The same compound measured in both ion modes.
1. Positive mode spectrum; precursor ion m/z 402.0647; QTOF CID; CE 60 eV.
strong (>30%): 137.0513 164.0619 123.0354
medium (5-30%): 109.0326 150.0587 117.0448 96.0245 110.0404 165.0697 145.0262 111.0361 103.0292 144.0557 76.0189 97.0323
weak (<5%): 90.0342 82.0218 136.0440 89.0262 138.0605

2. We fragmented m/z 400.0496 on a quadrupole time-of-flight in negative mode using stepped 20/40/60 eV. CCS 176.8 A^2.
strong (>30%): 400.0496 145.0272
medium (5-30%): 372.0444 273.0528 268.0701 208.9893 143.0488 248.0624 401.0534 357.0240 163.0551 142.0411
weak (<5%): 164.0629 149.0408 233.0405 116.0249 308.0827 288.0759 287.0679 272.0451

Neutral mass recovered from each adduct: 401.0574 from 402.0647 as [M+H]+; 401.0569 from 400.0496 as [M-H]-.
1. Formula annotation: C15H11F4N5O2S
2. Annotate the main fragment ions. from the [M-H]- precursor, 208.9893 C7H4F3O2S-; 145.0272 C7H4F3-; 142.0411 C8H4N3-
3. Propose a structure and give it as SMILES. Cc1nnnn1-c1ccc(F)c(NS(=O)(=O)c2ccccc2C(F)(F)F)c1
